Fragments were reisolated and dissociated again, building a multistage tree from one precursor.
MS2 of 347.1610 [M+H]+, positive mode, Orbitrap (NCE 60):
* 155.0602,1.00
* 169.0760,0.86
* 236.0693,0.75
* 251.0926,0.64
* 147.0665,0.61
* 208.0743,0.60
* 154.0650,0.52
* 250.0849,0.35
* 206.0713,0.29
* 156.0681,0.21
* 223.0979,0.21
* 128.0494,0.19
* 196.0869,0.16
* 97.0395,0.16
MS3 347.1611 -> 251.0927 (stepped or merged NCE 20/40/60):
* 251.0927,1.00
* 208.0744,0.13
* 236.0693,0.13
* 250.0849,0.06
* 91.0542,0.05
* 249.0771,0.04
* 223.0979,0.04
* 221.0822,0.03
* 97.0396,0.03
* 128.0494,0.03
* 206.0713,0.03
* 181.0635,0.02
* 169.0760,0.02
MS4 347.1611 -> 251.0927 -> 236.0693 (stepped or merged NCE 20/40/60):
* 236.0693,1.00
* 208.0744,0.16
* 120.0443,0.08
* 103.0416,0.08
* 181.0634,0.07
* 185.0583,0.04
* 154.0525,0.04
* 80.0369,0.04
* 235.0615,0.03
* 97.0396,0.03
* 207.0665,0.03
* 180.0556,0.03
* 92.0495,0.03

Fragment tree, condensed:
C19H19N6O+ -(C5H8N2)-> C14H11N4O+ -(CH3)-> C13H8N4O+
Which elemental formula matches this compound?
C19H18N6O
Report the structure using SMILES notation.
Cc1cc(C)n(Cc2cccc(C(=O)Nc3cn4cccnc4n3)c2)n1
What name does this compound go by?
3-[(3,5-dimethyl-1H-pyrazol-1-yl)methyl]-N-{imidazo[1,2-a]pyrimidin-2-yl}benzamide
